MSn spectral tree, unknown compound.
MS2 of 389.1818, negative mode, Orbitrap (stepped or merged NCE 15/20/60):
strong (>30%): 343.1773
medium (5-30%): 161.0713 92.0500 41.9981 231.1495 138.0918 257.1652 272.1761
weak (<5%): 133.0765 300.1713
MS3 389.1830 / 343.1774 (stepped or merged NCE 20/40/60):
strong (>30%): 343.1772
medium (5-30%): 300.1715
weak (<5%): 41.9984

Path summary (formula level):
C19H25N4O5-, minus CH2O2 gives C18H23N4O3-
Adduct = [M+HCOO]-
Formula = C18H24N4O3
Smiles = CC1(c2cccc(NC(=O)CCC3CCNCC3)c2)NC(=O)NC1=O
